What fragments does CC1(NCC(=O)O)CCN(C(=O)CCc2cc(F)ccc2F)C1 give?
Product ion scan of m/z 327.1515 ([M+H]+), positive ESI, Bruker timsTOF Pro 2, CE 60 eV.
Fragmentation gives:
S (above 30% of base peak): 84.0809 | M (5-30%): 68.0498 82.0653 101.0388 121.0451 127.0358 141.0517 | W (below 5%): 67.0544 69.0570 75.0221 129.0458
